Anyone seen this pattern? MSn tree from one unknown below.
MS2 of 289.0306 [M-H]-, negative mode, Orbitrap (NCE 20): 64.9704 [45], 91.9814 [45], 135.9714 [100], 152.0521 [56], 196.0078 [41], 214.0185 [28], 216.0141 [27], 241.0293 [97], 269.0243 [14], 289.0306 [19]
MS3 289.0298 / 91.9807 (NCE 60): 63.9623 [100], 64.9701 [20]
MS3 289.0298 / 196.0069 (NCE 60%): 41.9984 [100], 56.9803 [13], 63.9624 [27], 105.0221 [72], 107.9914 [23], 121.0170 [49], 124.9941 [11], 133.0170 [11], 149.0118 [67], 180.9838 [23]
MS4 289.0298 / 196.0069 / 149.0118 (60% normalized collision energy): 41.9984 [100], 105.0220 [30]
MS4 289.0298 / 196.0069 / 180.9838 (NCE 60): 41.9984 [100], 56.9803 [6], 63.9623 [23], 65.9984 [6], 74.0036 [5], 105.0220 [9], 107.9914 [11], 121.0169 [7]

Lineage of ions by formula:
C10H10FN2O5S-, minus C9H8FNO3 gives CH2NO2S-
C10H10FN2O5S-, minus C2H4FNO2 gives C8H6NO3S-, minus CH3S gives C7H3NO3-
C10H10FN2O5S-, minus C2H4FNO2 gives C8H6NO3S-, minus CH3 gives C7H3NO3S-
{"formula": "C10H11FN2O5S", "smiles": "CC(=O)Nc1ccc(S(=O)(=O)NCC(=O)O)c(F)c1"}
